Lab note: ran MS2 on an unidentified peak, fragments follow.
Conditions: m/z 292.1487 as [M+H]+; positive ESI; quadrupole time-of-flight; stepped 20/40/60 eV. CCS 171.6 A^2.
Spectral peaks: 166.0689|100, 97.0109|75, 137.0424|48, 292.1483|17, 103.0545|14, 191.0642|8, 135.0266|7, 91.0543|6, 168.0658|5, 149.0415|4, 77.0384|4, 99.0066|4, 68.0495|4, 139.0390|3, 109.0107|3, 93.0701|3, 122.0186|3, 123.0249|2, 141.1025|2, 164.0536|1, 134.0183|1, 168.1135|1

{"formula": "C15H21N3OS", "smiles": "C1(c2ccsc2)CCCN1Cc1noc(C(C)(C)C)n1"}
